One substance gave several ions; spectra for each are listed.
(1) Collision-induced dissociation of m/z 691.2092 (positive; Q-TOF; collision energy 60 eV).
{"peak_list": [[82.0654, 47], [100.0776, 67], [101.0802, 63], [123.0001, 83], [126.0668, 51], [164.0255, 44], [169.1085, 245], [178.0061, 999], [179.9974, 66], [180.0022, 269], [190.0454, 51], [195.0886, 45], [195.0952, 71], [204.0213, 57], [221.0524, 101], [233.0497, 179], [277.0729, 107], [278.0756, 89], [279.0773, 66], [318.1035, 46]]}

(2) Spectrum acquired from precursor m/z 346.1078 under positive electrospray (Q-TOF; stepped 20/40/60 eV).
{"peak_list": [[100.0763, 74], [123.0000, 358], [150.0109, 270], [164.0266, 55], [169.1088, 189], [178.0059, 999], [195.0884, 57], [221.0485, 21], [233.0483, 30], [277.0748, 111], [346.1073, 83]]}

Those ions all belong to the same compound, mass 345.1010 from 691.2092 as [2M+H]+, 345.1005 from 346.1078 as [M+H]+.
formula: C16H16ClN5O2
fragments: from the [M+H]+ precursor, 277.0748 C14H14ClN2O2+, 178.0059 C9H5ClNO+, 169.1088 C7H13N4O+, 150.0109 C8H5ClN+, 100.0763 C5H10NO+
smiles: O=C(c1cc2cc(Cl)ccc2[nH]1)N1CCOC(Cn2ccnn2)C1
name: 5-chloro-2-{2-[(1H-1,2,3-triazol-1-yl)methyl]morpholine-4-carbonyl}-1H-indole
